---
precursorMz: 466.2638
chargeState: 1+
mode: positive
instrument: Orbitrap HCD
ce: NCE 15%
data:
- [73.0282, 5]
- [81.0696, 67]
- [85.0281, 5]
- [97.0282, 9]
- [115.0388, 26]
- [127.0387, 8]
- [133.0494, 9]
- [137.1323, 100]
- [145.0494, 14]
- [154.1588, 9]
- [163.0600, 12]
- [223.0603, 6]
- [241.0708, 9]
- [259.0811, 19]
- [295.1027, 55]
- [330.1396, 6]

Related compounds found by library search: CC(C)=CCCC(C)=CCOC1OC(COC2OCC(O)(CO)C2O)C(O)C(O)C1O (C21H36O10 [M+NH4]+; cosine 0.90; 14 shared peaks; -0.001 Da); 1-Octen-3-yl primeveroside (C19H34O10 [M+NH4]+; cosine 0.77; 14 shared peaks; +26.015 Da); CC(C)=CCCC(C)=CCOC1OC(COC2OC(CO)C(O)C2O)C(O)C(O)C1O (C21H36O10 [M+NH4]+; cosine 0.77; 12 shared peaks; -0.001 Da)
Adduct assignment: [M+NH4]+
Which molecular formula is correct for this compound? C21H36O10
Assigned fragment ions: 295.1027 C11H19O9+, 137.1323 C10H17+, 81.0696 C6H9+
m/z 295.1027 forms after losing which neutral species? C10H21NO
Can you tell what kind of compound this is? Lipids and lipid-like molecules > Fatty Acyls > Fatty acyl glycosides
NP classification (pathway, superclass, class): Terpenoids; Monoterpenoids
Does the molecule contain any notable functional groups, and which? alcohol; glycoside; prenyl
Name: (R)-Linalyl beta-vicianoside
Annotation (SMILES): C=CC(C)(CCC=C(C)C)OC1OC(COC2OCC(O)C(O)C2O)C(O)C(O)C1O
Reported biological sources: Vincetoxicum mongolicum
